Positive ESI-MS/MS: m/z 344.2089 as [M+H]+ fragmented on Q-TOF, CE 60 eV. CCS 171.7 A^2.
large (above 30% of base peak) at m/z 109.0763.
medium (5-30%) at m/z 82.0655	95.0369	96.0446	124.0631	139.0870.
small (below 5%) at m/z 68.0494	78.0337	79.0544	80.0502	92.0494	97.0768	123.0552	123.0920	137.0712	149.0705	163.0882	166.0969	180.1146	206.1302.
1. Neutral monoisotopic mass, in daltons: 343.2008
2. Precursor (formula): C18H26N5O2+
3. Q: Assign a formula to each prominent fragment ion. 139.0870 C7H11N2O+, 109.0763 C6H9N2+, 96.0446 C5H6NO+
4. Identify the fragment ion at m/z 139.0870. C7H11N2O+
5. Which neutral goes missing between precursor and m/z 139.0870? C11H15N3O
6. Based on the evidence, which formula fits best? C18H25N5O2
7. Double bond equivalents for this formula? 9
8. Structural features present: amide; pyridine; pyrrolidine; pyrazole
9. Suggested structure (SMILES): Cc1cc(C)n(CC(=O)N2CCC(Oc3cccnc3N(C)C)C2)n1
